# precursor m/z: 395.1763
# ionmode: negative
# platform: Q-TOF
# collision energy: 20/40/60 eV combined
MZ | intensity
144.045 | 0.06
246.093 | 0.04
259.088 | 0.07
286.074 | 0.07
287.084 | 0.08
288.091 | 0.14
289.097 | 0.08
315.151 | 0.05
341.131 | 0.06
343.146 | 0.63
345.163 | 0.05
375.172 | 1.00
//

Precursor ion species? [M-H]-
Identify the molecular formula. C23H25FN2O3
Structure, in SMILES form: COC(C)(C(=O)Nc1ccc2c(c1)CCC(=O)N2CC1CC1)c1ccccc1F
